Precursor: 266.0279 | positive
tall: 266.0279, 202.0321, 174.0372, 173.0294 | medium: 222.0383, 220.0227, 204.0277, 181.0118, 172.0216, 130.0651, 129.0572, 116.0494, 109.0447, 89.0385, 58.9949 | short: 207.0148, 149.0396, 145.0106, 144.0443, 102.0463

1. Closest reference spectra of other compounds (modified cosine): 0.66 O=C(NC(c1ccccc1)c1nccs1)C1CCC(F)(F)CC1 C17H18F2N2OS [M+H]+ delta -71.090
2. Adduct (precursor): [M+H]+
3. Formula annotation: C12H8FNO3S
4. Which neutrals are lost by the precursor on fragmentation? CO2 (carbon dioxide) to 222.0383
5. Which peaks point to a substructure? 109.0447 = fluorobenzyl
6. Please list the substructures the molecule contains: carboxylic acid; phenol; benzene ring; thiazole; aryl fluoride
7. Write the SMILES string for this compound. c1cc(O)c(F)cc1C=Cc1ncc(C(=O)O)s1
8. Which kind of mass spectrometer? Orbitrap ID-X, MSn scans merged into one pseudo-MS2
9. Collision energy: stepped or merged NCE 20/40/45/60
